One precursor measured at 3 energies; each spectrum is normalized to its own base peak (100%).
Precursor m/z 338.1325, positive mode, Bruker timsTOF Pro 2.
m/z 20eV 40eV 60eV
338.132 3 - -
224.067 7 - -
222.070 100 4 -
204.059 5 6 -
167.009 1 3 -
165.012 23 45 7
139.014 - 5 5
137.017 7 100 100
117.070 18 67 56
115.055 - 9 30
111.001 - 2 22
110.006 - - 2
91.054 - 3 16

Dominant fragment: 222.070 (C10H12N3OS+) at low energy, 137.017 (C6H5N2S+) at high energy.
1. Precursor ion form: [M+H]+
2. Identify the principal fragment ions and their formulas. 222.070 C10H12N3OS+, 165.012 C7H5N2OS+, 137.017 C6H5N2S+, 117.070 C9H9+, 115.055 C9H7+, 91.054 C7H7+
3. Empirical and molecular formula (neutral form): C19H19N3OS
4. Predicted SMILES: O=C(Cc1cn2ccsc2n1)N(C1CC1)C1CCc2ccccc21
5. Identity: N-cyclopropyl-N-(2,3-dihydro-1H-inden-1-yl)-2-{imidazo[2,1-b][1,3]thiazol-6-yl}acetamide
